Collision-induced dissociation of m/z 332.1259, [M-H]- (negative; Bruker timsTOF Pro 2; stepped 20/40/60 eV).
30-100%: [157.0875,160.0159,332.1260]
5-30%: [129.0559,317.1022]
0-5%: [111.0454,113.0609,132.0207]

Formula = C16H19N3O5
Smiles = CCOC(=O)C1(C(=O)Nc2cnc3onc(C)c3c2)CCOCC1
